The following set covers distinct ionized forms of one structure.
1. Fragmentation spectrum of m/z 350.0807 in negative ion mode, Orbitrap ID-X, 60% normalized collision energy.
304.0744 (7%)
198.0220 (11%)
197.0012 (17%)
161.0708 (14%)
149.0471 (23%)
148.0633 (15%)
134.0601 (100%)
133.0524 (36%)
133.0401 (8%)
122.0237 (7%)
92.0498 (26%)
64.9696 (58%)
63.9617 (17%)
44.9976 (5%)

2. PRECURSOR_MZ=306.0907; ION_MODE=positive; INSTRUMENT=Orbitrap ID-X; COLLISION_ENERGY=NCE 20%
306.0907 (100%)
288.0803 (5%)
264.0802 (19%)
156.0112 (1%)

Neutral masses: 305.0825 from 350.0807 as [M+HCOO]-, 305.0834 from 306.0907 as [M+H]+.
{"formula": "C14H15N3O3S", "fragments": "from the [M+H]+ precursor, 288.0803 C14H14N3O2S+, 264.0802 C12H14N3O2S+", "smiles": "CC(=O)Nc1ccc(S(=O)(=O)NCc2cccnc2)cc1"}
